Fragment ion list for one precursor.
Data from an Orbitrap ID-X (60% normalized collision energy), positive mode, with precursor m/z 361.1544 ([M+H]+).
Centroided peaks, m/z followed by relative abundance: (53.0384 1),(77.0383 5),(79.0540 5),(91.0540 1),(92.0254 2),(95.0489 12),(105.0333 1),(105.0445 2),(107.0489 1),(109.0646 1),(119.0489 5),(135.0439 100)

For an [M+H]+ ion, the uncharged species has mass 361.1544 - 1.0073 = 360.1471 Da.
Formula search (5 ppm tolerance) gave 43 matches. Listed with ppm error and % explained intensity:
C12H18F2N8O3 +0.4 ppm, 100%
C22H20N2O3 -0.7 ppm, 100%
C14H24N4O5S +1.1 ppm, 100%
C17H21ClN6O +1.6 ppm, 100%
C16H21N6O2P +2.1 ppm, 100%
Tie-break: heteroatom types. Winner C22H20N2O3 (-0.7 ppm, RDBE 14); runner-up C12H18F2N8O3 needs more element kinds.
Product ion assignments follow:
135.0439 C8H7O2+, loss of C14H14N2O; methylenedioxybenzyl or methoxybenzoyl
119.0489 C8H7O+, loss of C14H14N2O2
95.0489 C6H7O+, loss of C16H14N2O2
79.0540 C6H7+, loss of C16H14N2O3
77.0383 C6H5+, loss of C16H16N2O3; phenyl
Structural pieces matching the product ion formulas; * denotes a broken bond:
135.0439 *C(=O)c1ccccc1OC
119.0489 *C(=O)c1cccc(C)c1
95.0489 *Oc1ccccc1*
Verdict: COc1ccccc1C(=O)Nc1cccc(NC(=O)c2cccc(C)c2)c1 (formula C22H20N2O3).
Remember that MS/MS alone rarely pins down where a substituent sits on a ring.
